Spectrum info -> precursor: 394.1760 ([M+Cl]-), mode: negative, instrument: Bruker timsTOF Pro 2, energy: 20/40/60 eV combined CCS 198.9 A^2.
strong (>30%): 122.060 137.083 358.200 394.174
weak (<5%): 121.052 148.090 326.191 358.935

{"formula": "C17H25N7O2", "fragments": "358.200 C17H24N7O2-, 137.083 C6H9N4-, 122.060 C7H8NO-", "smiles": "CCn1cc(C2OCCCC2NC(=O)Nc2cnc(N(C)C)nc2)cn1"}
